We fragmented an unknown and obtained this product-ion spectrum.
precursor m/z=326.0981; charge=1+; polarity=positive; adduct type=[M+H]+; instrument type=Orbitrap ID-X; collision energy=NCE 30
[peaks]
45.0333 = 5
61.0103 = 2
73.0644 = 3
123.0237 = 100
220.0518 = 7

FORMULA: C14H16FN3O3S
SMILES: CCOCCSc1nnc(CNC(=O)c2ccc(F)cc2)o1
